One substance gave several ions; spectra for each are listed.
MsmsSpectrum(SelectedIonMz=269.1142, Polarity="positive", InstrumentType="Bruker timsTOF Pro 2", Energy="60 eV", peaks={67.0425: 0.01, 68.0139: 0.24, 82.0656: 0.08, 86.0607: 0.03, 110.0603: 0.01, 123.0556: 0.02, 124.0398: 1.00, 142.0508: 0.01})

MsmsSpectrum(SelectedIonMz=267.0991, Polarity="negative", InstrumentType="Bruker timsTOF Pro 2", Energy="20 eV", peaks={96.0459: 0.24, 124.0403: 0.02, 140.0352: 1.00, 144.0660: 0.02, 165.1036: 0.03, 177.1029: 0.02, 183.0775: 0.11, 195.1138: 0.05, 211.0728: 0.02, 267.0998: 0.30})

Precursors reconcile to 268.1069 from 269.1142 as [M+H]+; 268.1064 from 267.0991 as [M-H]-.
formula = C12H16N2O5
fragments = from the [M-H]- precursor, 195.1138 C10H15N2O2-; 183.0775 C8H11N2O3-; 140.0352 C6H6NO3-; 96.0459 C5H6NO-
smiles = CCc1ocnc1C(=O)N1CCOC(CC(=O)O)C1
